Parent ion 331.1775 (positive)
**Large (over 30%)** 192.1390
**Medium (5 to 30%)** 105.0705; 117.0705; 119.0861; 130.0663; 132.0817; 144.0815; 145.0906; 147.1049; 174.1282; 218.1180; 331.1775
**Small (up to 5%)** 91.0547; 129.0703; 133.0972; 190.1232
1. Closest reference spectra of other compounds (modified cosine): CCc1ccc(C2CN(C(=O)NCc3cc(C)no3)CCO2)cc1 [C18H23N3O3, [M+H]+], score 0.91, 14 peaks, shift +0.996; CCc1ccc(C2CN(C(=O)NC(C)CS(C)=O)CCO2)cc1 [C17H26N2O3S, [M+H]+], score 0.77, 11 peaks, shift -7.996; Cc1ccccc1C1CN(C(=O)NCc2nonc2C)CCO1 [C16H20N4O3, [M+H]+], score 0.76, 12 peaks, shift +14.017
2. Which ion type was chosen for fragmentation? [M+H]+
3. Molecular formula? C17H22N4O3
4. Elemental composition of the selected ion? C17H23N4O3+
5. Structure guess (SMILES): CCc1ccc(C2CN(C(=O)NCc3nonc3C)CCO2)cc1
6. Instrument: Bruker timsTOF Pro 2
7. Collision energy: 20/40/60 eV combined
8. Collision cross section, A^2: 180.7
